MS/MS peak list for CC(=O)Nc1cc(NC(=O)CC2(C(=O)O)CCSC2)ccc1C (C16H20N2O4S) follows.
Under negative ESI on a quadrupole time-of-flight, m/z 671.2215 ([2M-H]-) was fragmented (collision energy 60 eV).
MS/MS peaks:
MZ,height
163.0875,0.11
163.0917,0.10
257.1293,1.00
CCS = 238.8
